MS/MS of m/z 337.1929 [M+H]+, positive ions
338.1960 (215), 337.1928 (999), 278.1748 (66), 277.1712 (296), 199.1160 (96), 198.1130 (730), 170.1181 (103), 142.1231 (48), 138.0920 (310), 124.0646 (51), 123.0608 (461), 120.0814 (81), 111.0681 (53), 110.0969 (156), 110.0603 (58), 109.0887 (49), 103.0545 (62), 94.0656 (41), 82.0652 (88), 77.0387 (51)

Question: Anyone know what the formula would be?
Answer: C18H25FN2O3
Question: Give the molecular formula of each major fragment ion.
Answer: 277.1712 C16H22FN2O+, 198.1130 C10H16NO3+, 123.0608 C8H8F+
Question: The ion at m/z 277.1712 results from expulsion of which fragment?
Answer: C2H4O2
Question: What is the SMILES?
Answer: COC(=O)C(C)N1CCC(C(=O)NCc2ccc(C)c(F)c2)CC1
Question: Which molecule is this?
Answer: methyl 2-(4-{[(3-fluoro-4-methylphenyl)methyl]carbamoyl}piperidin-1-yl)propanoate
Question: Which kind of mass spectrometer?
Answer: Bruker timsTOF Pro 2
Question: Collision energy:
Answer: 20/40/60 eV combined
Question: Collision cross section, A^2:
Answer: 184.0
